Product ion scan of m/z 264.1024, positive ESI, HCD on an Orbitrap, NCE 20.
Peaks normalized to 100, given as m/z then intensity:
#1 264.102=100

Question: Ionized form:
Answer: [M+H]+
Question: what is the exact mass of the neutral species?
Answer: 263.0946
Question: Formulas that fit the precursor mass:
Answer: C10H13N7S (-0.7 ppm), C11H19Cl2N3 (-1.8 ppm), C17H13NO2 (+1.9 ppm), C9H14F5NO2 (+2.5 ppm), C9H17N3O4S (+4.4 ppm); 11 CHNOPSFCl formulas within 5 ppm
Question: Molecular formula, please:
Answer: C17H13NO2
Question: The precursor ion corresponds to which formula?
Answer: C17H14NO2+
